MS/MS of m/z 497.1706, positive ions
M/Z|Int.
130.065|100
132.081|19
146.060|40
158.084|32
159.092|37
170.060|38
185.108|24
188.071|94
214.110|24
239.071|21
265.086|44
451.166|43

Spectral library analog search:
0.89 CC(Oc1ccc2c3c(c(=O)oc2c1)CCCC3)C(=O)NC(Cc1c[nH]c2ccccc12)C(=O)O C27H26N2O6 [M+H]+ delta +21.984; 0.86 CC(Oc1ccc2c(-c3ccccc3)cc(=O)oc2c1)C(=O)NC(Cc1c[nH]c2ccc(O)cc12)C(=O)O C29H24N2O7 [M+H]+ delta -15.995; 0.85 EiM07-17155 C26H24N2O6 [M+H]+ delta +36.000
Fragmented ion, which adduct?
[M+H]+
Write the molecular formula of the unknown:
C29H24N2O6
What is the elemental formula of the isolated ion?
C29H25N2O6+
Enter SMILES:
CC(Oc1ccc2c(-c3ccccc3)cc(=O)oc2c1)C(=O)NC(Cc1c[nH]c2ccccc12)C(=O)O
Proper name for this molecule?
EiM07-19711
Instrument:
Orbitrap ID-X
CE:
stepped or merged NCE 20/30/60
